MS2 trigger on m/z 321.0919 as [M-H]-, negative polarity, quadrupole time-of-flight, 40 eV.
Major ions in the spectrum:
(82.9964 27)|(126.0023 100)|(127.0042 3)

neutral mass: 322.0987
candidate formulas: C15H18N2O4S (+1.4 ppm), C18H15ClN4 (+2.0 ppm), C10H16F2N6O2S (-9.9 ppm); 68 CHNOPSFCl formulas within 10 ppm
formula: C15H18N2O4S
fragments: 126.0023 C5H4NOS-, 82.9964 C4H3S-
smiles: CCc1ccc(C(COC)NC(=O)c2cc(C(N)=O)cs2)o1
